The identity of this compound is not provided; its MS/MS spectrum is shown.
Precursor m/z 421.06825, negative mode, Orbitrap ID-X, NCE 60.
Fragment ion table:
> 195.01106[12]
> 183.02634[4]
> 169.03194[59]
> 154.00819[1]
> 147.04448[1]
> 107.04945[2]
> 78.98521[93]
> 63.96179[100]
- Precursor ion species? [M-H]-
- Chemical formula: C22H18N2O3S2
- 2D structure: Cc1ccc(S(=O)(=O)CC(=O)Nc2nc(-c3ccc4ccccc4c3)cs2)cc1
